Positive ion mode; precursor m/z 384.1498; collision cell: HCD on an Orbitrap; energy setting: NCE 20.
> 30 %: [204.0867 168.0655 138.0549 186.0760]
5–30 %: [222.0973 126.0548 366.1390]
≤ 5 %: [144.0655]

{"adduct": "[M+H]+", "formula": "C14H25NO11", "smiles": "CC(=O)NC1C(O)OC(CO)C(OC2OC(CO)C(O)C(O)C2O)C1O", "name": "N-acetyllactosamine"}
